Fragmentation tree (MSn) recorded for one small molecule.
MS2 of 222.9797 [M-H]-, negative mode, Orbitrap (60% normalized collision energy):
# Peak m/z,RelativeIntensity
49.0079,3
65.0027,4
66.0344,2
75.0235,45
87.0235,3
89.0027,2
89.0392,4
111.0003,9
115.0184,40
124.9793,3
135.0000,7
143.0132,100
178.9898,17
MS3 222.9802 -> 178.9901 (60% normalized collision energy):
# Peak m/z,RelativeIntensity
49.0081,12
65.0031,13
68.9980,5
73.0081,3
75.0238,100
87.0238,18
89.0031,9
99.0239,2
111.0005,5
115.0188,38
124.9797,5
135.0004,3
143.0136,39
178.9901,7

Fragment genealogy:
C10H4ClO4- -(CO2)-> C9H4ClO2-
FORMULA	C10H5ClO4
SMILES	O=C(O)c1cc(=O)c2cc(Cl)ccc2o1
